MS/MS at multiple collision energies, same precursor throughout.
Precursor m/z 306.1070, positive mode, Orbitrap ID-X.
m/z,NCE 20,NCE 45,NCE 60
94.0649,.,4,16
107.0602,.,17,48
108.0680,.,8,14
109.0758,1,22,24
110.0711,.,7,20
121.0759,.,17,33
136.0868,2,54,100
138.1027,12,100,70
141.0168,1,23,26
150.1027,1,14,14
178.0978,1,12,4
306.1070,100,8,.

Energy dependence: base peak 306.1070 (C15H17FN3OS+) at low CE -> 136.0868 (C7H10N3+) at high CE.
PRECURSOR_TYPE:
[M+H]+
Assign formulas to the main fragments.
178.0978 C9H12N3O+; 150.1027 C8H12N3+; 141.0168 C7H6FS+; 138.1027 C7H12N3+; 136.0868 C7H10N3+; 121.0759 C7H9N2+; 110.0711 C5H8N3+; 109.0758 C6H9N2+
What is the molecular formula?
C15H16FN3OS
Identify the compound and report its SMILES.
Cn1nc2c(c1NC(=O)CSc1ccc(F)cc1)CCC2
